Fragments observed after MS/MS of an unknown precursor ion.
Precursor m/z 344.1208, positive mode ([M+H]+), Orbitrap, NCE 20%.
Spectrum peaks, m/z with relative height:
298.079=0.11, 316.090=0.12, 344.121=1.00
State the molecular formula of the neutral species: C18H15F2N3O2
Report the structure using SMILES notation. CCOC(=O)c1cnc2nc(C)ccc2c1Nc1ccc(F)c(F)c1
